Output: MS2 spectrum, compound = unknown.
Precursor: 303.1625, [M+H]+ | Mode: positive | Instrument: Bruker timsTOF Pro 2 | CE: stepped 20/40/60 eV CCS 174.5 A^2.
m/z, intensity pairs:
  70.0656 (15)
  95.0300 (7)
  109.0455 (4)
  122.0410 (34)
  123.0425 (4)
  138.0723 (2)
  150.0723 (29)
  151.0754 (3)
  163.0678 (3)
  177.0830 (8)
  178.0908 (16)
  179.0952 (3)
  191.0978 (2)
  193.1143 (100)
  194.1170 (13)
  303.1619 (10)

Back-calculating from [M+H]+, 303.1625 - 1.0073 yields a neutral mass of 302.1552 Da.
Even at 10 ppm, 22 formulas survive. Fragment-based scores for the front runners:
C13H20F2N4O2 -0.7 ppm, 94%
C16H19FN4O +3.1 ppm, 100%
C13H23FN4OS -8.1 ppm, 95%
C9H16F2N10 +8.2 ppm, 97%
C11H22N6O2S +9.0 ppm, 95%
C16H19FN4O accounts for the largest share of fragment intensity and is selected (+3.1 ppm, RDBE 9).
Reading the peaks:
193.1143 C11H14FN2+, loss of C5H6N2O
178.0908 C10H11FN2+, loss of C6H9N2O
177.0830 C10H10FN2+, loss of C6H10N2O
150.0723 C9H9FN+, loss of C7H11N3O
122.0410 C7H5FN+, loss of C9H15N3O
95.0300 C6H4F+, loss of C10H16N4O
70.0656 C4H8N+, loss of C12H12FN3O
Cleavage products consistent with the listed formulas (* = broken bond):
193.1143 *CN1CCN(c2ccccc2F)CC1
178.0908 *N1CCN(c2ccccc2F)CC1
177.0830 *N1CCN(c2ccccc2F)CC1
95.0300 *c1ccccc1F
Our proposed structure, C1CC1c1nc(CN2CCN(c3ccccc3F)CC2)no1, matches the formula C16H19FN4O.
